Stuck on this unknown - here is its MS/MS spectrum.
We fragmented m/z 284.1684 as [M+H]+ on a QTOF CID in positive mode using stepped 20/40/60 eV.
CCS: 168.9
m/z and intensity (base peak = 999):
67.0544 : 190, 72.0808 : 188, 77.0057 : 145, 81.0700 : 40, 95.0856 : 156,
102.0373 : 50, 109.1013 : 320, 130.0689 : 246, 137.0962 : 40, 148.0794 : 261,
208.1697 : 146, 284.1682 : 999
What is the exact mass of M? 283.1606. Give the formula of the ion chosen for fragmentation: C15H26NO2S+. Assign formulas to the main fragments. 148.0794 C6H14NOS+, 130.0689 C6H12NS+, 109.1013 C8H13+. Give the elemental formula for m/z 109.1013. C8H13+. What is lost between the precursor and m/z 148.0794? C9H12O. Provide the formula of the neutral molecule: C15H25NO2S. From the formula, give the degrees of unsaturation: 4. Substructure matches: amide. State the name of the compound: 4-(2-{bicyclo[2.2.1]heptan-2-yl}acetyl)-2,2-dimethyl-1lambda4-thiomorpholin-1-one. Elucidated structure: CC1(C)CN(C(=O)CC2CC3CCC2C3)CCS1=O.
